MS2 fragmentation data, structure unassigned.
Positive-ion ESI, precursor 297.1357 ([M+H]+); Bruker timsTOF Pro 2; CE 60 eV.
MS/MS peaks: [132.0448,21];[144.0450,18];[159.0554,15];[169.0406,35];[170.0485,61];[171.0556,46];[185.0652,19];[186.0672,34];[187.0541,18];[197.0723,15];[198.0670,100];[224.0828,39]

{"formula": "C16H16N4O2", "smiles": "NC(=O)C1CCCN(c2ncnc3c2oc2ccccc23)C1"}
